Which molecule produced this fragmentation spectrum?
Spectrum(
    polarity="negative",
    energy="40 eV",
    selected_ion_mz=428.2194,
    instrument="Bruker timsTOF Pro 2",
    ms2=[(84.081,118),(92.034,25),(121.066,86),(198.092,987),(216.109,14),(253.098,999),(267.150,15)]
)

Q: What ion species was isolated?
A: [M+HCOO]-
Q: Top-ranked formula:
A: C22H29N3O3
Q: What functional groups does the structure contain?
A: urea, benzene ring, pyridine
Q: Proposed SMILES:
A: Cc1cccc(Oc2cc(CNC(=O)N3CCC(C)OC(C)C3)ccn2)c1C
